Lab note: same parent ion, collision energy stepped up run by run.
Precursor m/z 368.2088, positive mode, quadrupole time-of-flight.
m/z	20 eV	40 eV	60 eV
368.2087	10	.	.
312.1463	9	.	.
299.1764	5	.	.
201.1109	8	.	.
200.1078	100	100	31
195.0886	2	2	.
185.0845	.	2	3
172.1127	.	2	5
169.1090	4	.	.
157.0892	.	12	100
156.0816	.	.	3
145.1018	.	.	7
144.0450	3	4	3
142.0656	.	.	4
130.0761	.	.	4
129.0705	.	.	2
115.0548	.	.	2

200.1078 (C13H14NO+) dominates at low energy and 157.0892 (C11H11N+) at high energy.
1. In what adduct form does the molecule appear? [M+H]+
2. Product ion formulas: 200.1078 C13H14NO+, 157.0892 C11H11N+
3. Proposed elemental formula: C20H25N5O2
4. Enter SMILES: C1CN(C(=O)c2cc3ccc(C(C)(C)C)cc3[nH]2)CC(Cn2ccnn2)O1
5. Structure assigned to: 6-tert-butyl-2-{2-[(1H-1,2,3-triazol-1-yl)methyl]morpholine-4-carbonyl}-1H-indole
